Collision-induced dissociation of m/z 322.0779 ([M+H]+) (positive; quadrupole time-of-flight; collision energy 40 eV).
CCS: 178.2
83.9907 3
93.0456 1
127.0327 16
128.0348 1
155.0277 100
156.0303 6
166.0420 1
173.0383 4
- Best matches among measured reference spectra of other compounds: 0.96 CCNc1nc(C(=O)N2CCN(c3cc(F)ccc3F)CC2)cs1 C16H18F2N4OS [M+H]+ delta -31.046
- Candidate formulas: C15H16ClN3OS (+1.1 ppm), C12H17ClFN3O2S (-2.4 ppm), C9H17F2NO7S (+3.9 ppm), C13H7N9O2 (-5.1 ppm), C15H10F3N3O2 (-5.9 ppm); 71 CHNOPSFCl formulas within 10 ppm
- Formula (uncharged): C15H16ClN3OS
- Please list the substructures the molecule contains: amide, benzene ring, thiazole, aryl chloride
- Structure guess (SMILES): CCNc1nc(C(=O)N2CCc3cc(Cl)ccc3C2)cs1
- Proposed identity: 4-(6-chloro-1,2,3,4-tetrahydroisoquinoline-2-carbonyl)-N-ethyl-1,3-thiazol-2-amine
